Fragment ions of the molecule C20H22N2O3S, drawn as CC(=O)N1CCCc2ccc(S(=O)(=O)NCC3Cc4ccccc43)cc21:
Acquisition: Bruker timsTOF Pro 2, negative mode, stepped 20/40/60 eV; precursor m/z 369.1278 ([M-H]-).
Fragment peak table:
Major | 174.093, 211.055, 369.128
Moderate | 131.075, 195.036, 196.044, 238.055, 253.066, 327.118
Minor | 130.067, 147.092, 236.146
Ion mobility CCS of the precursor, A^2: 192.9
